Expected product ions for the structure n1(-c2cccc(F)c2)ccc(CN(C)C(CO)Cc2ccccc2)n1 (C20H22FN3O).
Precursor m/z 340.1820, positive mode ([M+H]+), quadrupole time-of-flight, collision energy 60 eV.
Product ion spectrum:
91.0549 : 19
95.0297 : 56
122.0404 : 16
128.0500 : 22
134.0404 : 77
135.0481 : 83
148.0561 : 69
175.0671 : 100
Ion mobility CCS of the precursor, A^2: 178.9
